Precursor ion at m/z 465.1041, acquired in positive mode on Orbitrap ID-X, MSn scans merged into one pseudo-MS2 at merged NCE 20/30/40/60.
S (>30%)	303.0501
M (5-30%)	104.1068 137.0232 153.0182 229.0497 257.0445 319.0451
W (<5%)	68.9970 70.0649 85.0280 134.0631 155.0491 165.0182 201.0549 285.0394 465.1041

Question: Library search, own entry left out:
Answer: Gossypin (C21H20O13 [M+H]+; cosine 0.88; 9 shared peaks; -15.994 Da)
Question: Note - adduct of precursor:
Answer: [M+H]+
Question: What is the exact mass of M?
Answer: 464.0955
Question: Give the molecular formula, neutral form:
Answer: C21H20O12
Question: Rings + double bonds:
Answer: 12
Question: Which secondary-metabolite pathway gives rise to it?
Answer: Shikimates and Phenylpropanoids / Flavonoids / Flavonols
Question: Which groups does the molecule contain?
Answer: phenol; alcohol; glycoside; benzene ring
Question: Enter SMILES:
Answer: O=c1c(O)c(-c2ccc(OC3OC(CO)C(O)C(O)C3O)c(O)c2)oc2cc(O)cc(O)c12
Question: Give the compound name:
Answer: Spiraeoside
